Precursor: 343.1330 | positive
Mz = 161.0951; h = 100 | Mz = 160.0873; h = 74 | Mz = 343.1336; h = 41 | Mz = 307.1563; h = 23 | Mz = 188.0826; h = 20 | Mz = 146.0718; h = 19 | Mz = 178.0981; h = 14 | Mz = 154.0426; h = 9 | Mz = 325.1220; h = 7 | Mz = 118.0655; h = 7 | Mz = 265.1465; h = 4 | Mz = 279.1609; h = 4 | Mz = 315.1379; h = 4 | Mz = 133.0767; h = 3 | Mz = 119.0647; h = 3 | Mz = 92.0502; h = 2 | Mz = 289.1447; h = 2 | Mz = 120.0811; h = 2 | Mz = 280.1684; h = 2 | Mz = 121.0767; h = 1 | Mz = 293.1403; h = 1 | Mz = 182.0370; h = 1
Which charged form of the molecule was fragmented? [M+H]+
Candidate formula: C18H19ClN4O
Any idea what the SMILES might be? Cc1cc(C)c(NC(=O)c2cc(C)nc3c2c(C)nn3C)c(Cl)c1
Which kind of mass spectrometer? Bruker timsTOF Pro 2
CE: 40 eV
CCS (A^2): 183.0
